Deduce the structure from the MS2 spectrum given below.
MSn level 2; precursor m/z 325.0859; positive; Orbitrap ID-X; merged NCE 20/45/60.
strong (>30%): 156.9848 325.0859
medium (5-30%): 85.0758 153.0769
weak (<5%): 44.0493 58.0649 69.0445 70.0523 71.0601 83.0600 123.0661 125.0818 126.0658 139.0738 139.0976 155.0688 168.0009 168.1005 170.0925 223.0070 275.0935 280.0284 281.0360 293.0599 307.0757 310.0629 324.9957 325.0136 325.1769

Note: [M+H]+ assumed; M = 325.0859 - 1.0073 = 324.0786 Da.
Of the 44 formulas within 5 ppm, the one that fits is C14H14ClFN4O2 (-1.0 ppm, RDBE 9).
Peak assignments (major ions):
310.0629 C13H12ClFN4O2+, loss of a methyl radical (CH3)
156.9848 C7H3ClFO+, loss of C7H12N4O
153.0769 C6H9N4O+, loss of C8H6ClFO
125.0818 C5H9N4+, loss of C9H6ClFO2
Record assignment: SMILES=COc1ncc(NC(=O)c2ccc(F)cc2Cl)c(N(C)C)n1; formula=C14H14ClFN4O2
